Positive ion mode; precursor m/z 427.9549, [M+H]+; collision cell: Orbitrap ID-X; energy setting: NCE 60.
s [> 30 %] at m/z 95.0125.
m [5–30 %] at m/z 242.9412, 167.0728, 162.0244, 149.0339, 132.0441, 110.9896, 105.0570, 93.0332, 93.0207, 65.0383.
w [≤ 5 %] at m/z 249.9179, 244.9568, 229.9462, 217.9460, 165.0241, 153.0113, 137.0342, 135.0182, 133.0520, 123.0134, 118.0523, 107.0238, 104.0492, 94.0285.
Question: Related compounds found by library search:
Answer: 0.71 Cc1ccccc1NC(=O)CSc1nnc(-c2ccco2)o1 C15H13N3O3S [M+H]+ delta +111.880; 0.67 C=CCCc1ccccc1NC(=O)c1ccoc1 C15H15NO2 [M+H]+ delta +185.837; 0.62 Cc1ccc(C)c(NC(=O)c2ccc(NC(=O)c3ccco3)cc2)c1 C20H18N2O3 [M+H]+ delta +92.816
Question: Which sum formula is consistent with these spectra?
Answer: C14H10IN3O3S
Question: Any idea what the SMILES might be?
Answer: S(CC(=O)Nc1ccc(I)cc1)c1nnc(-c2ccco2)o1
